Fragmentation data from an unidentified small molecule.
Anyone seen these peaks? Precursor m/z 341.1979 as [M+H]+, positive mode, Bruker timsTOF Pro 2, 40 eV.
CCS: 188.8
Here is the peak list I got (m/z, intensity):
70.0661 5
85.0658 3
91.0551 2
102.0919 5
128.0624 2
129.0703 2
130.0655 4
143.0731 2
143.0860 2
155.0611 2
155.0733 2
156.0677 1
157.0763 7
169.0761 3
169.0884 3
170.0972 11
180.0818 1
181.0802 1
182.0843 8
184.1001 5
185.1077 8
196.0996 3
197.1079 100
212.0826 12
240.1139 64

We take [M+H]+, so the intact neutral weighs 341.1979 - 1.0073 = 340.1906 Da.
Of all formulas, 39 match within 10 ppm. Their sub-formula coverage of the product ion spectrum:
C10H26FN8O2P +1.7 ppm, 87%
C19H24N4O2 +2.1 ppm, 94%
C12H21FN10O +6.6 ppm, 89%
Given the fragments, C19H24N4O2 is the most plausible formula (+2.1 ppm; RDBE 10).
Peak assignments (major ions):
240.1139 C14H14N3O+, loss of C5H11NO
212.0826 C12H10N3O+, loss of C7H15NO
197.1079 C13H13N2+, loss of C6H12N2O2
185.1077 C12H13N2+, loss of C7H12N2O2
182.0843 C12H10N2+, loss of C7H15N2O2
157.0763 C10H9N2+, loss of C9H16N2O2
102.0919 C5H12NO+, loss of C14H13N3O
Fragment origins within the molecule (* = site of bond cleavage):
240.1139 *C(=O)NCc1ccc(-n2ccc(C3CC3)n2)cc1
197.1079 *Cc1ccc(-n2ccc(C3CC3)n2)cc1
185.1077 *c1ccc(-n2ccc(C3CC3)n2)cc1
182.0843 *c1ccc(-n2ccc(C3CC3)n2)cc1
Spectrum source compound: COCC1(NC(=O)NCc2ccc(-n3ccc(C4CC4)n3)cc2)CC1, C19H24N4O2.
